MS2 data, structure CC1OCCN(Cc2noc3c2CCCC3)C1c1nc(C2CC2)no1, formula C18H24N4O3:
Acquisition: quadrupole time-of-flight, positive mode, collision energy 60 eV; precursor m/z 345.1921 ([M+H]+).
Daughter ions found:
S (> 30 %):
99.069 112.077 [C6H10NO+]
M (5–30 %):
77.039 79.055 84.045 [C4H6NO+] 95.087 123.081 150.092 [C9H12NO+]
W (≤ 5 %):
67.055 [C5H7+] 70.066 [C4H8N+] 80.050 [C5H6N+] 81.070 91.054 93.071 94.065 [C6H8N+] 98.061 [C5H8NO+] 105.071 120.082 [C8H10N+] 134.097 177.104 [C10H13N2O+]
